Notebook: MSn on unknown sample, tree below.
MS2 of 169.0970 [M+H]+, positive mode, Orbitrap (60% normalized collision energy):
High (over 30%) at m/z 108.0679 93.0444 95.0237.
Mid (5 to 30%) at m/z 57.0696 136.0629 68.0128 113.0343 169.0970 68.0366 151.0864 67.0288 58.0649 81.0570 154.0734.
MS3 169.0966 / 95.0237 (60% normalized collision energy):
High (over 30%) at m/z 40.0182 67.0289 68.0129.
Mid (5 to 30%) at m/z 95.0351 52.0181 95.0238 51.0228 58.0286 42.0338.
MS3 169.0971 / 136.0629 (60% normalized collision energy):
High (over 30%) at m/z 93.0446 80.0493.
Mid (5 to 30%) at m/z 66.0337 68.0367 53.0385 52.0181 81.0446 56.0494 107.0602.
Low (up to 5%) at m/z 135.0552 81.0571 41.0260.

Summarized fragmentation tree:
C8H13N2O2+, minus C4H10O gives C4H3N2O+
C8H13N2O2+, minus CH5O gives C7H8N2O+
Formula	C8H12N2O2
Smiles	O=C(O)c1nc[nH]c1C(C)(C)C
